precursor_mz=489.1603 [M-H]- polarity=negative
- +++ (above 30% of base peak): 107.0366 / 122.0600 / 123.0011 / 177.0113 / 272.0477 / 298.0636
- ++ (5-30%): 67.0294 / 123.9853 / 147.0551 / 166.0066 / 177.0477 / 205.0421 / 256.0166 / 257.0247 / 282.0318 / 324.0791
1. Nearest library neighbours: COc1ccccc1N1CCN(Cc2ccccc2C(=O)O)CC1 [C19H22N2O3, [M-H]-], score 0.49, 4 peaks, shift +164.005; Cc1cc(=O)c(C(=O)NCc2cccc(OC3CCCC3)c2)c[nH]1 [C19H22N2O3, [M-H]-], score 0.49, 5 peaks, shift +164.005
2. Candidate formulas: C19H33Cl2F5O4 (-0.1 ppm), C26H26N4O4S (+0.2 ppm), C17H29ClF6N2O5 (+1.3 ppm), C21H32ClF4O4P (+2.6 ppm), C16H33ClFN6O4PS (-3.8 ppm); 188 CHNOPSFCl formulas within 5 ppm
3. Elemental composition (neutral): C26H26N4O4S
4. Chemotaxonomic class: Organoheterocyclic compounds / Thienopyrimidines
5. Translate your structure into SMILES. O(C)c1cccc(-n2c(N3CCCC(C(=O)Nc4cccc(OC)c4)C3)nc3ccsc3c2=O)c1
6. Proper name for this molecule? N-(3-METHOXYPHENYL)-1-[3-(3-METHOXYPHENYL)-4-OXO-3H,4H-THIENO[3,2-D]PYRIMIDIN-2-YL]PIPERIDINE-3-CARBOXAMIDE
7. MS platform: Orbitrap ID-X
8. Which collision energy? NCE 60
